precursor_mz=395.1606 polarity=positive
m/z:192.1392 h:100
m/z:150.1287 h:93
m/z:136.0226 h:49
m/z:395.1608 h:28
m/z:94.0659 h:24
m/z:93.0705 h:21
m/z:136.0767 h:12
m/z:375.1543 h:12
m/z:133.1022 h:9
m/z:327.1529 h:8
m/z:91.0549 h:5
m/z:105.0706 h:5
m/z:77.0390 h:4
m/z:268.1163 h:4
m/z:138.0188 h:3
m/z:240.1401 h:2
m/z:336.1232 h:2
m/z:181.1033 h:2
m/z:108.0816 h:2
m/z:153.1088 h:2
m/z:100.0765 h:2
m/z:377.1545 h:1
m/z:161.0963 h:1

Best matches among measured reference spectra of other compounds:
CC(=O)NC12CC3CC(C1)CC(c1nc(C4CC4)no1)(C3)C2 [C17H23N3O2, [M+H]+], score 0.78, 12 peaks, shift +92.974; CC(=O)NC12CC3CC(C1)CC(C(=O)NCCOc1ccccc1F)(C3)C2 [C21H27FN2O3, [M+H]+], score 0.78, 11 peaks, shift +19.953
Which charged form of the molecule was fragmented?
[M+H]+
Candidate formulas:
C20H24F2N2O2S (+1.7 ppm), C9H25Cl2FN10O2 (+2.6 ppm), C17H23ClF4N4 (-3.6 ppm), C15H27N2O8P (+7.2 ppm); 137 CHNOPSFCl formulas within 10 ppm
Molecular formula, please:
C20H24F2N2O2S
Identify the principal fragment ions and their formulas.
375.1543 C20H24FN2O2S+; 327.1529 C19H23N2OS+; 77.0390 C6H5+
Suggested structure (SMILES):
CC(=O)NC12CC3CC(C1)CC(C(=O)Nc1ccccc1SC(F)F)(C3)C2
MS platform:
Bruker timsTOF Pro 2
Energy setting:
stepped 20/40/60 eV
CCS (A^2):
187.9
